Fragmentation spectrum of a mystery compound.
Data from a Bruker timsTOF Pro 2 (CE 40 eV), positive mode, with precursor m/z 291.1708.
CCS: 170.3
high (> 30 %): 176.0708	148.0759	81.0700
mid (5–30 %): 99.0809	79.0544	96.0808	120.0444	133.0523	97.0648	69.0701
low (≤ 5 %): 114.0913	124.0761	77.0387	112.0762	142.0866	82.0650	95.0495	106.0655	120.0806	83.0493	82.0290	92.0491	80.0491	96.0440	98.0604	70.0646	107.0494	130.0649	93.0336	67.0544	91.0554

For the [M+H]+ case the neutral comes to 291.1708 - 1.0073 = 290.1635 Da.
14 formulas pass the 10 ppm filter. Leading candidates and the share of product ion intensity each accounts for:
C9H22N8OS -0.7 ppm, 70%
C16H22N2O3 +1.7 ppm, 100%
C11H23ClN6O +4.6 ppm, 67%
C9H19FN8O2 +7.0 ppm, 72%
Going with C16H22N2O3 here - most fragments fit it, +1.7 ppm off, RDBE 7.
The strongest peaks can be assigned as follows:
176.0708 C10H10NO2+, loss of C6H13NO
148.0759 C9H10NO+, loss of C7H13NO2
99.0809 C6H11O+, loss of C10H12N2O2
81.0700 C6H9+, loss of C10H14N2O3
79.0544 C6H7+, loss of C10H16N2O3
Fragmentation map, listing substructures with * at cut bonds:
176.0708 *C(=O)c1ccc2c(c1)N(C)CCO2
148.0759 *c1ccc2c(c1)N(C)CCO2
99.0809 *CCC(C*)CCO
The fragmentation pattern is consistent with C1(CCO)CCN(C(=O)c2ccc3c(c2)N(C)CCO3)C1, formula C16H22N2O3.
